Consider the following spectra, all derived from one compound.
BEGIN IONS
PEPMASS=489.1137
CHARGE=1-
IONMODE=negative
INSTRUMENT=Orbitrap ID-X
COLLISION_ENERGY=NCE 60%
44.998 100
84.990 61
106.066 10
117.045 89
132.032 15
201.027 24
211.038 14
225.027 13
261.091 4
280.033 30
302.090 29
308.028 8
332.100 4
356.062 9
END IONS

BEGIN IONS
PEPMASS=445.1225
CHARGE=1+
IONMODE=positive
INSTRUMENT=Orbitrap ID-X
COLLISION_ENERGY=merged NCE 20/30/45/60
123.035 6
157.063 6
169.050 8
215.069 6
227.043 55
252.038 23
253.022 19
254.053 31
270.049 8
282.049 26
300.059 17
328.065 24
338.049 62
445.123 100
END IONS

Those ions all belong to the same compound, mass 444.1155 from 489.1137 as [M+HCOO]-, 444.1152 from 445.1225 as [M+H]+.
- What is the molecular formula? C20H15F3N6O3
- Which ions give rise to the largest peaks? from the [M+H]+ precursor, 338.049 C13H7F3N5O3+
- Any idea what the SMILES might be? CN(C(=O)Cn1cnc2c(nnn2-c2ccc(OC(F)(F)F)cc2)c1=O)c1ccccc1
